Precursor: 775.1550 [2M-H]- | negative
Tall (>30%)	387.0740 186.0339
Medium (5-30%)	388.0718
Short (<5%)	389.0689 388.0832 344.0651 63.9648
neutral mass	388.0817
formula	C15H15F3N4O3S
fragments	186.0339 C6H8N3O2S-
name	3-[5-(methylsulfamoyl)pyridin-2-yl]-1-{[3-(trifluoromethyl)phenyl]methyl}urea
smiles	CNS(=O)(=O)c1ccc(NC(=O)NCc2cccc(C(F)(F)F)c2)nc1
instrument	Bruker timsTOF Pro 2
collision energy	40 eV
ccs	254.6
